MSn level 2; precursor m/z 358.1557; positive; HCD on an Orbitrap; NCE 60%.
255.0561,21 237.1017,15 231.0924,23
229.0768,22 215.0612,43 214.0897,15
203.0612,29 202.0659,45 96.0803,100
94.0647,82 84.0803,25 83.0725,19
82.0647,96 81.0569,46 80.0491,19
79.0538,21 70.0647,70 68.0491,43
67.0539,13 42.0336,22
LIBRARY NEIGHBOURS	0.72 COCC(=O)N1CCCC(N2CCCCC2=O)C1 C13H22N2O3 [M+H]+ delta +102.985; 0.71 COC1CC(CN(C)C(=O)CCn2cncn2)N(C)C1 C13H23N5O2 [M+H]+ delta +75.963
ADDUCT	[M+H]+
CANDIDATE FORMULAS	C11H21F6N3O3 (-0.8 ppm), C19H20FN3O3 (-1.2 ppm), C12H17F2N9O2 (+3.1 ppm), C14H29ClNO5P (+3.5 ppm); 36 CHNOPSFCl formulas within 5 ppm
FORMULA	C19H20FN3O3
FRAGMENTS	96.0803 C6H10N+, 94.0647 C6H8N+, 82.0647 C5H8N+, 81.0569 C5H7N+, 70.0647 C4H8N+
CLASS	Organoheterocyclic compounds > Quinolines and derivatives > Quinoline carboxylic acids
NAME	Danofloxacin
SMILES	CN1CC2CC1CN2c1cc2c(cc1F)c(=O)c(C(=O)O)cn2C1CC1
